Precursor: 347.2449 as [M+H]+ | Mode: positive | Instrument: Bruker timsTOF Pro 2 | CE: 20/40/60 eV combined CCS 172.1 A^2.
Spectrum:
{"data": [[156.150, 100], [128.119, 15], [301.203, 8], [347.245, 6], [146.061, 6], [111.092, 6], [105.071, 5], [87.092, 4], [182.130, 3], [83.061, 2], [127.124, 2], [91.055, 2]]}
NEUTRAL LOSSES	C2H6O (ethanol) to 301.203
FORMULA	C19H30N4O2
SMILES	CCOCc1ccccc1CNC(=O)N1CCN(C2CCNC2)CC1
